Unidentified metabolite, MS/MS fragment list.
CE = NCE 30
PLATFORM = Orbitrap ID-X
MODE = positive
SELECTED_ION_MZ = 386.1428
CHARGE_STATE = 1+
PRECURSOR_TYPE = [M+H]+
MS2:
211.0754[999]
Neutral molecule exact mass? 385.1348
Formula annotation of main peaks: 211.0754 C14H11O2+
Name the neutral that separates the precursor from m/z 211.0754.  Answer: C7H13NO2S
Which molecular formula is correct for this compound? C21H23NO4S
What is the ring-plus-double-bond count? 11
Putative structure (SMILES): c1ccc(-c2ccc(C(=O)N3CCC(SCC(=O)OC)C3)cc2)cc1OC
